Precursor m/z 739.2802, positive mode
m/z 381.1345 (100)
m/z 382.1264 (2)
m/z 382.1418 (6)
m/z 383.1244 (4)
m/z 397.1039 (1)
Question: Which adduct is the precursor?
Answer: [2M+Na]+
Question: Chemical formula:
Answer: C18H22N4O2S
Question: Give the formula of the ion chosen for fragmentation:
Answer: C36H44N8NaO4S2+
Question: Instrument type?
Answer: Bruker timsTOF Pro 2
Question: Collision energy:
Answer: 20 eV
Question: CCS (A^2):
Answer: 255.4
